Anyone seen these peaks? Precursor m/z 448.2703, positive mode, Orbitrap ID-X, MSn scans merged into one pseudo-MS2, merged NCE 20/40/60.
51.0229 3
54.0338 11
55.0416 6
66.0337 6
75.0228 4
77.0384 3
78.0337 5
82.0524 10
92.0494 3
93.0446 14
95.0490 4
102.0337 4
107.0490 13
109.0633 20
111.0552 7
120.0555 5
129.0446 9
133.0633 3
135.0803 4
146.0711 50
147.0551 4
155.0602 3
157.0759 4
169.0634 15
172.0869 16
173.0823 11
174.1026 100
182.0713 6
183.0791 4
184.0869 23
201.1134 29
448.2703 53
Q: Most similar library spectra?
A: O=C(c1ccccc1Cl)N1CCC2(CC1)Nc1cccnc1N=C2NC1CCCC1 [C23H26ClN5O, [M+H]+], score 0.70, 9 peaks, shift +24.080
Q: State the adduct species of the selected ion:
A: [M+H]+
Q: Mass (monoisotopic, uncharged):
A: 447.2634
Q: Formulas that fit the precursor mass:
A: C18H34F5N5O2 (-0.5 ppm), C26H33N5O2 (-0.9 ppm), C21H33F4N5O (+2.0 ppm), C15H35F2N7O6 (+3.0 ppm), C21H41F4NS2 (+3.1 ppm); 37 CHNOPSFCl formulas within 5 ppm
Q: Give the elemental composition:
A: C26H33N5O2
Q: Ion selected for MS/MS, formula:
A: C26H34N5O2+
Q: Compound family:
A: Benzenoids / Benzene and substituted derivatives
Q: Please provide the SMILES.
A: CCOc1ccc(CC(=O)N2CCC3(CC2)Nc2cccnc2N=C3NC2CCCC2)cc1
Q: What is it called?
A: 1-[3'-(CYCLOPENTYLAMINO)-1'H-SPIRO[PIPERIDINE-4,2'-PYRIDO[2,3-B]PYRAZIN]-1-YL]-2-(4-ETHOXYPHENYL)ETHAN-1-ONE
